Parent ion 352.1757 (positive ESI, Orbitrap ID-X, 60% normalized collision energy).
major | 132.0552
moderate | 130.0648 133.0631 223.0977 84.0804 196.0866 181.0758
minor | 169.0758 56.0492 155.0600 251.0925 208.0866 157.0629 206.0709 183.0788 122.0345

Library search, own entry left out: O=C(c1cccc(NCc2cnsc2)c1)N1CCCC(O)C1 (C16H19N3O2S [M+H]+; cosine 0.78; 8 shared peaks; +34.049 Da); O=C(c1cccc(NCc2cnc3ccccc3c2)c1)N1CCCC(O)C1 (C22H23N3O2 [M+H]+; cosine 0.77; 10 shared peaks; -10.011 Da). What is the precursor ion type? [M+H]+. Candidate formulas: C14H21F4N5O (+0.6 ppm), C14H22ClN9 (-0.7 ppm), C16H25ClF3N3 (-1.4 ppm), C19H21N5O2 (-3.1 ppm), C12H26N5O5P (+3.6 ppm); 20 CHNOPSFCl formulas within 5 ppm. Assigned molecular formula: C19H21N5O2. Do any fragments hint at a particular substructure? 84.0804 = tetrahydropyridinium (piperidine type). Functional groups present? amide; alcohol; aniline nitrogen; benzene ring; piperidine; pyrazole; pyrimidine. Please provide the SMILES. O=C(c1cccc(NCc2cnc3ccnn3c2)c1)N1CCCC(O)C1.
